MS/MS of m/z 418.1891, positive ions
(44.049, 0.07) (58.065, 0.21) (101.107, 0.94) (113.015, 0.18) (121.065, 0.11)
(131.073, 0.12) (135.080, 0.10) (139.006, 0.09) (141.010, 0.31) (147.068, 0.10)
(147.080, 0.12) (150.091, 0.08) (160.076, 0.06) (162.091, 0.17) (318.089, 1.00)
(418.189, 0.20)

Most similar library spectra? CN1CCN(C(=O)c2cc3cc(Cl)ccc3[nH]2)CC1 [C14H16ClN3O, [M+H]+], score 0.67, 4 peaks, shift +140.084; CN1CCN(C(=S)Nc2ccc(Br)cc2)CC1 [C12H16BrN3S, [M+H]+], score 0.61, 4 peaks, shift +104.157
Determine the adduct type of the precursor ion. [M+H]+
Formula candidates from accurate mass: C22H28ClN3O3 (-0.2 ppm), C15H28ClN9OS (-1.9 ppm), C17H31ClF3N3OS (-2.5 ppm), C19H35Cl2F2NS (-4.1 ppm), C21H25F2N5S (+4.7 ppm); 55 CHNOPSFCl formulas within 5 ppm
Deduce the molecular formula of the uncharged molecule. C22H28ClN3O3
What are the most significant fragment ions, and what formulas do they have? 318.089 C17H17ClNO3+, 141.010 C7H6ClO+, 113.015 C6H6Cl+, 101.107 C5H13N2+, 58.065 C3H8N+
Top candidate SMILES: COc1ccc(C(CNC(=O)COc2ccc(Cl)cc2)N2CCN(C)CC2)cc1
Instrument: Orbitrap ID-X, MSn scans merged into one pseudo-MS2
Energy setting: merged NCE 15/20/40/60
